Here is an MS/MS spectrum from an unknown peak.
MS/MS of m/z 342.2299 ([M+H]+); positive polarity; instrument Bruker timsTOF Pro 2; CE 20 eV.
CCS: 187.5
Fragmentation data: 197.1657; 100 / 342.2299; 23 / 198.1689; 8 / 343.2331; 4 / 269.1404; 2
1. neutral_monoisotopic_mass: 341.2216
2. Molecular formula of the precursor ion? C19H28N5O+
3. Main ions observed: 197.1657 C11H21N2O+
4. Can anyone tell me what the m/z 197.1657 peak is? C11H21N2O+
5. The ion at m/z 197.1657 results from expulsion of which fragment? C8H7N3
6. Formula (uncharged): C19H27N5O
7. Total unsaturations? 9
8. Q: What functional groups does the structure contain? amide, tertiary amine, benzene ring, piperidine
9. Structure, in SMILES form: CC(C)CNC(=O)C1CCN(Cc2nncn2-c2ccccc2)CC1
10. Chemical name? N-(2-methylpropyl)-1-[(4-phenyl-4H-1,2,4-triazol-3-yl)methyl]piperidine-4-carboxamide
